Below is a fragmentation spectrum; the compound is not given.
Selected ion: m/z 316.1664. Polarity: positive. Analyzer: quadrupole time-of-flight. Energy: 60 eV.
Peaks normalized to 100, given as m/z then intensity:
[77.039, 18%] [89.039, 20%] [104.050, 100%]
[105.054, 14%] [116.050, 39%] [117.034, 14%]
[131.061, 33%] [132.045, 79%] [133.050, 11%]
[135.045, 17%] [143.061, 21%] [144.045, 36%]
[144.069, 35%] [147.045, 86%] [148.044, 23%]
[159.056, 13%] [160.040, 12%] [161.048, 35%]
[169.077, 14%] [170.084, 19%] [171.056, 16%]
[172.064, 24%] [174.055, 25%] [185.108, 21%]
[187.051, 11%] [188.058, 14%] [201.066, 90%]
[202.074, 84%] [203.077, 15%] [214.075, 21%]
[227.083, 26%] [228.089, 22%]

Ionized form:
[M+H]+
What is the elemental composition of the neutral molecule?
C17H21N3O3
Give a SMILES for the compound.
CCCC(NC(=O)CC)c1nc(-c2ccc3c(c2)OCO3)c[nH]1
